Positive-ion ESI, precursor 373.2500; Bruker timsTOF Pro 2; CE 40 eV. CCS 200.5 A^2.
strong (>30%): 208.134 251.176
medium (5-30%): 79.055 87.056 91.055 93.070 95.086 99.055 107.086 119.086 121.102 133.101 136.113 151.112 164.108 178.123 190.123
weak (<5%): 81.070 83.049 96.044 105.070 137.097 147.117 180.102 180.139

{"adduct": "[M+H]+", "precursor_ion": "C22H33N2O3+", "formula": "C22H32N2O3", "rdbe": "8", "groups": "urea, benzene ring, pyrrolidine", "smiles": "Cc1cc(C)cc(OCCNC(=O)N2CC3(CCOCC3)C3CCCC32)c1"}
